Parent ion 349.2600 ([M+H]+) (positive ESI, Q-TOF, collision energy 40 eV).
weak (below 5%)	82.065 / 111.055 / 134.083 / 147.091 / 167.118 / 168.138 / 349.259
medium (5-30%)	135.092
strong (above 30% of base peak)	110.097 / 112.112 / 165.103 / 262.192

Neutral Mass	348.2525
Formula	C19H32N4O2
Precursor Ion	C19H33N4O2+
Fragments	262.192 C15H24N3O+; 165.103 C9H13N2O+; 110.097 C7H12N+
Smiles	Cn1ccnc1C1OCCC1CN1CCC(CN2CCOCC2)CC1
